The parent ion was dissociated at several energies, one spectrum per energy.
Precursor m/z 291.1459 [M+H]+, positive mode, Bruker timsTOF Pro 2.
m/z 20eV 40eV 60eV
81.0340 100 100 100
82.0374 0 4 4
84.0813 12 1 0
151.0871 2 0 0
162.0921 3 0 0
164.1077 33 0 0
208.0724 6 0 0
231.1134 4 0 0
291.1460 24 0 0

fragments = 164.1077 C10H14NO+; 84.0813 C5H10N+; 81.0340 C5H5O+
formula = C14H18N4O3
smiles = COC(=O)c1cn(C2CCN(Cc3ccco3)CC2)nn1
name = methyl 1-{1-[(furan-2-yl)methyl]piperidin-4-yl}-1H-1,2,3-triazole-4-carboxylate
